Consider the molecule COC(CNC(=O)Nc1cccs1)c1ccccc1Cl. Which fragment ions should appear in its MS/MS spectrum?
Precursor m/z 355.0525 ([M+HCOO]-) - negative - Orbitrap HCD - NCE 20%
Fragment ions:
minor (0-5%): [141.012]
moderate (5-30%): [41.998 [CNO-],44.998,277.020 [C13H10ClN2OS-]]
major (30-100%): [98.006 [C4H4NS-],152.026,309.046 [C14H14ClN2O2S-]]
